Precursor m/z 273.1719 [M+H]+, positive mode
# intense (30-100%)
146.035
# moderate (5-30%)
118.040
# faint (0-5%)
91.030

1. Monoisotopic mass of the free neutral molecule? 272.1637
2. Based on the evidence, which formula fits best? C15H20N4O
3. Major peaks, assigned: 146.035 C7H4N3O+, 118.040 C6H4N3+
4. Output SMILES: CC(C)CC1CCN(C(=O)c2cc3ncccn3n2)C1
5. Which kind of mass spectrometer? Bruker timsTOF Pro 2
6. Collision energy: 40 eV
7. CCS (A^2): 164.0
